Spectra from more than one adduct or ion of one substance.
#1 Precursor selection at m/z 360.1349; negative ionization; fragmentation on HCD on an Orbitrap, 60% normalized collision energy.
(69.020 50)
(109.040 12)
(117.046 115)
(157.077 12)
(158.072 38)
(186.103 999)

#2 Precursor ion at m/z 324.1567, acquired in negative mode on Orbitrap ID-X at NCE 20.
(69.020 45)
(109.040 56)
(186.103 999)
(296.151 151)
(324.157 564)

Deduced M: 325.1655 from 360.1349 as [M+Cl]-, 325.1640 from 324.1567 as [M-H]-.
Write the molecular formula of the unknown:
C16H19N7O
Assigned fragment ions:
from the [M+Cl]- precursor, 186.103 C11H12N3-; 158.072 C9H8N3-; 117.046 C7H5N2-; 69.020 CHN4-
Write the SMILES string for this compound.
O=C(CCCn1cnnn1)N1CCCC1c1nc2ccccc2[nH]1
